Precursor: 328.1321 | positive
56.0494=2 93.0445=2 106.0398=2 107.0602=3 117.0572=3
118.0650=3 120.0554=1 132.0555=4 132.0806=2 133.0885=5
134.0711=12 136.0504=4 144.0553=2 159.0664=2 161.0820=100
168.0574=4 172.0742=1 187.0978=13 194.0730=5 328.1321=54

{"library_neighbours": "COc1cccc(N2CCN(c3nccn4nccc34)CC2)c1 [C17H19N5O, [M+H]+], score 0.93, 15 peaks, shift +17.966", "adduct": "[M+H]+", "neutral_mass": "327.1251", "candidate_formulas": "C17H18ClN5 (-0.8 ppm), C9H22ClN7O2S (+1.2 ppm), C11H19F2N3O6 (+1.9 ppm); 25 CHNOPSFCl formulas within 5 ppm", "formula": "C17H18ClN5", "fragments": "194.0730 C11H13ClN+; 187.0978 C10H11N4+; 168.0574 C9H11ClN+; 161.0820 C8H9N4+; 133.0885 C9H11N+", "rdbe": "11", "smiles": "Cc1ccc(Cl)cc1N1CCN(c2nccn3nccc23)CC1", "instrument": "Orbitrap ID-X", "collision_energy": "merged NCE 20/30/60"}
